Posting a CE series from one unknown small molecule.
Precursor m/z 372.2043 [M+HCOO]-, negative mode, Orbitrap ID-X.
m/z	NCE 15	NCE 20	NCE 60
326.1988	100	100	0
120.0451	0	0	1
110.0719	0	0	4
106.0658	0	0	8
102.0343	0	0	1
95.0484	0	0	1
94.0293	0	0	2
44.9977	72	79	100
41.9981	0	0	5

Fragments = 326.1988 C18H24N5O-
Formula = C18H25N5O
Smiles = CCc1cncc(C(=O)NC2CCCN(c3cc(C)nn3C)C2)c1
